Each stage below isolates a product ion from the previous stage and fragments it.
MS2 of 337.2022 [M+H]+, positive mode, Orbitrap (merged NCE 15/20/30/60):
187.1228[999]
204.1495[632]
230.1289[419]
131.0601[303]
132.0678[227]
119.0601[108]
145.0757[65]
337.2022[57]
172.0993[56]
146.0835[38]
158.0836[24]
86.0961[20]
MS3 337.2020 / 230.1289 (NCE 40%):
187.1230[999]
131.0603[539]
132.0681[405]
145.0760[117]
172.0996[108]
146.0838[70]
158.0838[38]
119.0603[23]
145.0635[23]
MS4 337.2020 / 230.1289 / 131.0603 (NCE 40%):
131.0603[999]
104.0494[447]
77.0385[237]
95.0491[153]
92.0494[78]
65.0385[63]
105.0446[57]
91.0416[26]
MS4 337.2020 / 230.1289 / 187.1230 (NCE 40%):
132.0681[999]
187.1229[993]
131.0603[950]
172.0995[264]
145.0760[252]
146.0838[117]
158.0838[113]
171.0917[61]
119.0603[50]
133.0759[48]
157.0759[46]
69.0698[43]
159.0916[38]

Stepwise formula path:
C20H25N4O+, minus C7H9N gives C13H16N3O+, minus C5H9NO gives C8H7N2+
C20H25N4O+, minus C7H9N gives C13H16N3O+, minus CHNO gives C12H15N2+
Q: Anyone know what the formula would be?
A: C20H24N4O
Q: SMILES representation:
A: c1ccccc1CNC(=O)NC(c1nc2ccccc2[nH]1)C(C)CC
